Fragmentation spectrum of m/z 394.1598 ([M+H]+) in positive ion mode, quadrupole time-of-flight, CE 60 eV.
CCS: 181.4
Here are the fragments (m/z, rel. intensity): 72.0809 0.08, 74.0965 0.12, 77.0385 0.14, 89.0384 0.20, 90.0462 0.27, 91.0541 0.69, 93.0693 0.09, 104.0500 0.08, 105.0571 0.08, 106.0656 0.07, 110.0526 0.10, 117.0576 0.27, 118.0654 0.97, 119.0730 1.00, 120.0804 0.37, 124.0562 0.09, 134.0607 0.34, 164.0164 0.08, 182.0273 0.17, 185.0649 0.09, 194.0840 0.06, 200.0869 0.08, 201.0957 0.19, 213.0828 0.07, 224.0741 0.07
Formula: C19H24FN3O3S. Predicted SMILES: CCN(CC)S(=O)(=O)c1cc(NCC(=O)Nc2ccccc2F)ccc1C.
